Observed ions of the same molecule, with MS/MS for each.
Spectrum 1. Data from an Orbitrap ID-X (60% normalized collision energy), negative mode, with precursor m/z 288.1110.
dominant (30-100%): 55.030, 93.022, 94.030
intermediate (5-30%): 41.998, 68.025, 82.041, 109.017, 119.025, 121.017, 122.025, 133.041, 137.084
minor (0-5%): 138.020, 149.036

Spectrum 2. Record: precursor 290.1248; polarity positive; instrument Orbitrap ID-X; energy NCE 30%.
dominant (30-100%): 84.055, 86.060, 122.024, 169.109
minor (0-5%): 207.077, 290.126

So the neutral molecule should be 289.1183 from 288.1110 as [M-H]-; 289.1175 from 290.1248 as [M+H]+.
Question: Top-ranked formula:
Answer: C13H15N5O3
Question: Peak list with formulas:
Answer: from the [M+H]+ precursor, 169.109 C7H13N4O+; 122.024 C6H4NO2+; 86.060 C4H8NO+; 84.055 C3H6N3+
Question: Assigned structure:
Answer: Cn1ncnc1C1COCCN1C(=O)c1ccc(=O)[nH]c1
